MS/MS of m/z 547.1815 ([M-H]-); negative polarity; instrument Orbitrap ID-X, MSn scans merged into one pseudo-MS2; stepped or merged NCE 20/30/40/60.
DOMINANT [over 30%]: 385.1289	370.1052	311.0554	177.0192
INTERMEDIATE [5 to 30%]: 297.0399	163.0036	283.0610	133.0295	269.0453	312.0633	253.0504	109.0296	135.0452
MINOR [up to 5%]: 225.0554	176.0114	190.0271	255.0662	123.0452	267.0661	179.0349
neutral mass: 548.1894
formula: C27H32O12
precursor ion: C27H31O12-
class: Phenylpropanoids and polyketides / Flavonoids
smiles: COc1ccc(-c2oc3c(CCC(C)(C)O)c(OC4OC(CO)C(O)C(O)C4O)cc(O)c3c(=O)c2O)cc1
name: Maohuoside A
